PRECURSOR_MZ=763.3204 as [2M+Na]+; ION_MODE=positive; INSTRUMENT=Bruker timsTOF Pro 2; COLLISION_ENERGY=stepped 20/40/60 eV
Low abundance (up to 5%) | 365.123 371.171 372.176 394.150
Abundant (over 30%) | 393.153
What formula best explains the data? C19H22N4O4. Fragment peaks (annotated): 393.153 C19H22N4NaO4+.
